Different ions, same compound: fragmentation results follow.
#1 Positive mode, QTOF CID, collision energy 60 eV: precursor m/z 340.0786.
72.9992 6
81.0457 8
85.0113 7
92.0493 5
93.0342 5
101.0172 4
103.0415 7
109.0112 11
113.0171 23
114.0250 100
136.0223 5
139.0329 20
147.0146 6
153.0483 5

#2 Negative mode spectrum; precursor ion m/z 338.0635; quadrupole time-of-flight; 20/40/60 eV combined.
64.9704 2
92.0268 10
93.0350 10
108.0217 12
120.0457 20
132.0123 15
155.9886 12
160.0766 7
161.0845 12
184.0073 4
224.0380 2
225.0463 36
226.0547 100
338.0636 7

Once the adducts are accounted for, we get 339.0713 from 340.0786 as [M+H]+, 339.0708 from 338.0635 as [M-H]-.
Question: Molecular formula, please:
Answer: C14H17N3O3S2
Question: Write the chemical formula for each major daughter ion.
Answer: from the [M+H]+ precursor, 147.0146 C8H5NS+, 136.0223 C7H6NS+, 114.0250 C4H6N2S+, 113.0171 C4H5N2S+, 72.9992 C2H3NS+
Question: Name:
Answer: N-(cyclopropylmethyl)-4-[(5-methyl-1,3,4-thiadiazol-2-yl)methoxy]benzene-1-sulfonamide
Question: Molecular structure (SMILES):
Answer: n1nc(C)sc1COc1ccc(S(=O)(=O)NCC2CC2)cc1
